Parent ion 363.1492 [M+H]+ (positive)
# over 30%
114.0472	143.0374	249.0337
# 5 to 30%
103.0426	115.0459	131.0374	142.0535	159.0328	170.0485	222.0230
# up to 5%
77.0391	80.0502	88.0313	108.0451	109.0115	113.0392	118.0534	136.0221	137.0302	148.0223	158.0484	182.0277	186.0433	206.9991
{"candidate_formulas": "C17H22N4O3S (+1.8 ppm), C13H27FO8S (+2.4 ppm), C9H27ClN8OS2 (-5.1 ppm), C14H23ClF4N2O2 (+9.7 ppm); 92 CHNOPSFCl formulas within 10 ppm", "formula": "C17H22N4O3S", "fragments": "249.0337 C11H9N2O3S+; 170.0485 C10H6N2O+; 77.0391 C6H5+", "diagnostic_ions": "77.0391 = phenyl", "smiles": "CS(=O)(=O)c1ccccc1-n1cc(C(=O)N2CCCC(NC)C2)cn1", "instrument": "Bruker timsTOF Pro 2", "collision_energy": "60 eV", "ccs": "182.2"}
